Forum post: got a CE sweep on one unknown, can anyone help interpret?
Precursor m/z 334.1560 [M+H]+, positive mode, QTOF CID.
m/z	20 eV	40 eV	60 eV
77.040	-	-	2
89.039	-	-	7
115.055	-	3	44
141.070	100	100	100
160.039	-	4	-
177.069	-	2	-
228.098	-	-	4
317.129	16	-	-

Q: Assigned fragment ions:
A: 317.129 C20H17N2O2+; 141.070 C11H9+
Q: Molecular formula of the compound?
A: C20H19N3O2
Q: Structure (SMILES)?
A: NC(=O)c1cccc(CNC(=O)NCc2ccc3ccccc3c2)c1
